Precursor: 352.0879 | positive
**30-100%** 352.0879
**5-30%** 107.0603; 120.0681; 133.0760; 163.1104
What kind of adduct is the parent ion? [M+H]+. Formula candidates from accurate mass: C16H18ClN3O2S (-0.6 ppm), C13H22Cl2F3NS (+1.2 ppm), C25H9N3 (+2.8 ppm), C12H19FN3O4PS (-3.3 ppm); 52 CHNOPSFCl formulas within 5 ppm. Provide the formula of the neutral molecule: C16H18ClN3O2S. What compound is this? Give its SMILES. Cc1c(Cl)cccc1S(=O)(=O)N(C)C1CN(c2ccccn2)C1. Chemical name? 3-chloro-N,2-dimethyl-N-[1-(pyridin-2-yl)azetidin-3-yl]benzene-1-sulfonamide. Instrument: Orbitrap ID-X. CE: NCE 20.
